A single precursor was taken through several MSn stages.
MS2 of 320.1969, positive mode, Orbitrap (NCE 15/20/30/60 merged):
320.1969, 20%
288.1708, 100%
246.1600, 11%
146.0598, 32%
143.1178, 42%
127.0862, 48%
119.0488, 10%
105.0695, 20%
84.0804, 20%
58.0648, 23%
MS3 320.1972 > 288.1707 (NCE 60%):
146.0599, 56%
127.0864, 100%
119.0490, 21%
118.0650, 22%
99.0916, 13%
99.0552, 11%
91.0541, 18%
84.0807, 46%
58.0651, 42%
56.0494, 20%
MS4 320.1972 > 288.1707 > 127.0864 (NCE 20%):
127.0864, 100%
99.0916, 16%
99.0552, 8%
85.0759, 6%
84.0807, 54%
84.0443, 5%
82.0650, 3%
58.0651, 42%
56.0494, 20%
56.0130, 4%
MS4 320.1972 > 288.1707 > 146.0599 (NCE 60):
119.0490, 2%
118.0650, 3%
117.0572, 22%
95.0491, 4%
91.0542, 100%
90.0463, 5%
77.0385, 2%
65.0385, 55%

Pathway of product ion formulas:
C17H26N3O3+ -(CH4O)-> C16H22N3O2+ -(C10H11NO)-> C6H11N2O+
C17H26N3O3+ -(CH4O)-> C16H22N3O2+ -(C7H14N2O)-> C9H8NO+
Question: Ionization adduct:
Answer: [M+H]+
Question: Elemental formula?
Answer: C17H25N3O3
Question: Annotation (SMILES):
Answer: COCc1ccccc1CNC(=O)N1CCCN(C(C)=O)CC1
